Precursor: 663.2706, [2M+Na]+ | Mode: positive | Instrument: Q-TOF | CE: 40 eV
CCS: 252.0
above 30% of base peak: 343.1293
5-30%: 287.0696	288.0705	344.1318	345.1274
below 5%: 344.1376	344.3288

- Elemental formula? C16H21ClN4O
- Assign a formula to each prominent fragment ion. 343.1293 C16H21ClN4NaO+; 287.0696 C14H12ClN4O+
- Which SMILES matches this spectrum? CN(Cc1ccc(Cl)cc1)C(=O)Nc1ccnn1C(C)(C)C
- Name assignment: 3-(1-tert-butyl-1H-pyrazol-5-yl)-1-[(4-chlorophenyl)methyl]-1-methylurea
